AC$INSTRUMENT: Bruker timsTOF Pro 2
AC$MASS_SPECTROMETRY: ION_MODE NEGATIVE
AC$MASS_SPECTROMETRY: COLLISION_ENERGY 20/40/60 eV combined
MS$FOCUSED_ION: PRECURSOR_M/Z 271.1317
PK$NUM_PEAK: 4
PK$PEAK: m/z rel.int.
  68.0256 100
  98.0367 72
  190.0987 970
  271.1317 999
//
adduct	[M-H]-
neutral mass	272.1386
candidate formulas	C13H16N6O (+1.5 ppm), C10H22F2N2O2S (+7.2 ppm), C9H22ClFN4O2 (-9.4 ppm); 19 CHNOPSFCl formulas within 10 ppm
formula	C13H16N6O
precursor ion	C13H15N6O-
fragments	190.0987 C10H12N3O-; 68.0256 C2H2N3-
smiles	c1ccc(C(=O)NCc2c[nH]nn2)c(N2CCCC2)n1
